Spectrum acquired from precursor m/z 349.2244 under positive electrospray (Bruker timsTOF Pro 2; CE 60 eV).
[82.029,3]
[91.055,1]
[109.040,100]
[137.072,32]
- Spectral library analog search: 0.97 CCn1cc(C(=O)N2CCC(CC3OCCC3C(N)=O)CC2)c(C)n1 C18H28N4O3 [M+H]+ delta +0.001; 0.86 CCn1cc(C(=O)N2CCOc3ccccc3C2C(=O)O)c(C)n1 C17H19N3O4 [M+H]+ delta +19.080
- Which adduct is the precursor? [M+H]+
- Formula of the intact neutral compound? C18H28N4O3
- Composition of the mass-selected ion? C18H29N4O3+
- Deduced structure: CCn1ncc(C(=O)N2CCC(CC3OCCC3C(N)=O)CC2)c1C
